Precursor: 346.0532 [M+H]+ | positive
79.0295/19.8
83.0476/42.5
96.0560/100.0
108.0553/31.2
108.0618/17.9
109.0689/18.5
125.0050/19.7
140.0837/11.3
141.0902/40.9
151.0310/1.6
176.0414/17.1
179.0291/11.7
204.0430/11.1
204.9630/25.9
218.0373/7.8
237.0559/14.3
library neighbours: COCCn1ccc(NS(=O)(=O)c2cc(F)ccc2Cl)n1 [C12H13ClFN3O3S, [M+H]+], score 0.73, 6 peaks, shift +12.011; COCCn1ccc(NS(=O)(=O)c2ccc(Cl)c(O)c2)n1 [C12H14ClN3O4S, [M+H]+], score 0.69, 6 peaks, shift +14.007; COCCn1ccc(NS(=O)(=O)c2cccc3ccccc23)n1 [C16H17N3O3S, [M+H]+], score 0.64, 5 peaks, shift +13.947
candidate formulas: C12H15N3O5S2 (+1.8 ppm), C17H12FNO4S (-3.4 ppm), C14H16ClNO5S (+6.2 ppm), C11H18Cl2FN3O2S (-6.3 ppm), C18H8FN5S (-7.3 ppm); 105 CHNOPSFCl formulas within 10 ppm
formula: C12H15N3O5S2
fragments: 204.9630 C6H5O4S2+; 204.0430 C6H10N3O3S+; 125.0050 C6H5OS+; 108.0553 C5H6N3+; 96.0560 C4H6N3+; 79.0295 C4H3N2+
rdbe: 7
groups: carboxylic acid, methoxy, sulfonamide, thiophene, pyrazole
smiles: COCCn1ccc(NS(=O)(=O)c2cc(C)c(C(=O)O)s2)n1
name: 5-{[1-(2-methoxyethyl)-1H-pyrazol-3-yl]sulfamoyl}-3-methylthiophene-2-carboxylic acid
instrument: Bruker timsTOF Pro 2
collision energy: 40 eV
ccs: 173.8
